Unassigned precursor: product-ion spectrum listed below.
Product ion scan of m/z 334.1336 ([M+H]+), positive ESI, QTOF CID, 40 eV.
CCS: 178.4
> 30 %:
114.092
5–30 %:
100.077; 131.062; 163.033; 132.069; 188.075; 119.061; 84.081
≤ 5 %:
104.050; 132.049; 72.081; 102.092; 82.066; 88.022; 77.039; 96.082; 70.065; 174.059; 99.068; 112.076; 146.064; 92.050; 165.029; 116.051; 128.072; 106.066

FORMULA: C15H19N5O2S
GROUPS: amide; thioether; benzene ring; morpholine
SMILES: c1(-n2nnnc2CSCC(=O)N2CCOC(C)C2)ccccc1
